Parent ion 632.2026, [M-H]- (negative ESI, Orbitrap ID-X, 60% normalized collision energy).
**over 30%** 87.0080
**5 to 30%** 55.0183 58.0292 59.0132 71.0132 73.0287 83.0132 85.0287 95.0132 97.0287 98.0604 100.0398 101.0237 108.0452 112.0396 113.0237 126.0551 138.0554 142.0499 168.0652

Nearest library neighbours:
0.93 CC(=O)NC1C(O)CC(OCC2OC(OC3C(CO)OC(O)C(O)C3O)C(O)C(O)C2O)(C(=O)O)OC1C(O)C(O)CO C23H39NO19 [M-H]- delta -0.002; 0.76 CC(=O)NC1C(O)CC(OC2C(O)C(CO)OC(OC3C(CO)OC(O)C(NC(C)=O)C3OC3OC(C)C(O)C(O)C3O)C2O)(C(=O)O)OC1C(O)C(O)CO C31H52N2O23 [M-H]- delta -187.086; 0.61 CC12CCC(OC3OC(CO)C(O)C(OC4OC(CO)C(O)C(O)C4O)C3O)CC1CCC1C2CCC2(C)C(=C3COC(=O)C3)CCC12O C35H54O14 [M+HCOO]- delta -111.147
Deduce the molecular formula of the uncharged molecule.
C23H39NO19
What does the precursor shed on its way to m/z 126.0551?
C17H30O17
Inferred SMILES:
CC(=O)NC1C(O)CC(OC2C(O)C(CO)OC(OC(C(O)CO)C(O)C(O)C=O)C2O)(C(=O)O)OC1C(O)C(O)CO
Which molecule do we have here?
3'-Sialyllactose
